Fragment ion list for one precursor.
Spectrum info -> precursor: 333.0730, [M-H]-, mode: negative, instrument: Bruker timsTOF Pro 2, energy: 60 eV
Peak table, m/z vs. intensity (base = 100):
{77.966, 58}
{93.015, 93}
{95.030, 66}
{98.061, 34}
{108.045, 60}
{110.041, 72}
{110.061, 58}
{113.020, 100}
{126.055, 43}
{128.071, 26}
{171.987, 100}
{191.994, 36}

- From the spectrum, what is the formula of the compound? C13H16F2N2O4S
- Structure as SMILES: NC(=O)C1(CNS(=O)(=O)c2ccc(F)cc2F)CCOCC1
- Assigned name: 4-[(2,4-difluorobenzenesulfonamido)methyl]oxane-4-carboxamide
